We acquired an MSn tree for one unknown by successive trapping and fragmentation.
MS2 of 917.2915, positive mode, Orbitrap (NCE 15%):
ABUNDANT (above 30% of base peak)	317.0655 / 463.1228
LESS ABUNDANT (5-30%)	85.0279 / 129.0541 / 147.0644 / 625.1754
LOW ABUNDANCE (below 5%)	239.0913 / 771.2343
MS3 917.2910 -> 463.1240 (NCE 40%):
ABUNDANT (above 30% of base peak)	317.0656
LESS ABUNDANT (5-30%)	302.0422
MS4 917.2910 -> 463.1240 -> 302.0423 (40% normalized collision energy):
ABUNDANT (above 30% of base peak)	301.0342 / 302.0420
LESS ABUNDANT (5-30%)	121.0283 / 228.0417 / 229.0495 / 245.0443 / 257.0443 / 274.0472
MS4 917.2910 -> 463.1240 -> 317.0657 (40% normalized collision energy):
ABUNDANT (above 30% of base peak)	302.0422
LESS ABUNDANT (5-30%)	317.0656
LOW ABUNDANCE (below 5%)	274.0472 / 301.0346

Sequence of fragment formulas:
C40H53O24+ -(C18H30O13)-> C22H23O11+
- Precursor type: [M+H]+
- Assigned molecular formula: C40H52O24
- Class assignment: Flavonoid glycosides
- Tentative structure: COc1c(OC2OC(C)C(O)C(O)C2O)cc2oc(-c3ccc(O)cc3)c(OC3OC(COC4OC(C)C(O)C(O)C4O)C(O)C(O)C3OC3OC(C)C(O)C(O)C3O)c(=O)c2c1O
